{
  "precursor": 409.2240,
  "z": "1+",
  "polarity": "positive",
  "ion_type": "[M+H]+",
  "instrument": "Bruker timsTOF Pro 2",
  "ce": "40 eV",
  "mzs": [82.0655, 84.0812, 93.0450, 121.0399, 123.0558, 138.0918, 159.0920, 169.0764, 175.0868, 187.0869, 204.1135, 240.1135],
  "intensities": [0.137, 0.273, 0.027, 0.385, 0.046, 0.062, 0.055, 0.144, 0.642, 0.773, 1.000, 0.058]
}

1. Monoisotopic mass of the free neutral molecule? 408.2161
2. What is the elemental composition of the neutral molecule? C23H28N4O3
3. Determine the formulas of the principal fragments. 204.1135 C11H14N3O+; 187.0869 C11H11N2O+; 175.0868 C10H11N2O+; 169.0764 C11H9N2+; 138.0918 C8H12NO+; 121.0399 C6H5N2O+; 84.0812 C5H10N+; 82.0655 C5H8N+
4. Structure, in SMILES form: c1ccc(C(=O)N2CCc3ccccc32)c(NC2CCN(C(=O)CCOC)CC2)n1
